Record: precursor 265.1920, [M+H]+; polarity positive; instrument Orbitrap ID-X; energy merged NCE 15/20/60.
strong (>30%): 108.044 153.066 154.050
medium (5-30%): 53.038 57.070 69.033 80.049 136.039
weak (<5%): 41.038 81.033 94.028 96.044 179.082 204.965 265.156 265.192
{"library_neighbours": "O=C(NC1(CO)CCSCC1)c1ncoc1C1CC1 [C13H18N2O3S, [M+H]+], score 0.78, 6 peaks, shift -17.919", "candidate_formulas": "C12H25FN2O3 (-0.7 ppm), C14H29ClO2 (-3.3 ppm), C15H24N2O2 (+3.6 ppm); 5 CHNOPSFCl formulas within 5 ppm", "formula": "C15H24N2O2", "diagnostic_ions": "57.070 = butyl cation", "rdbe": "5", "smiles": "CC(C)(C)CC(C)(C)NC(=O)c1ncoc1C1CC1"}
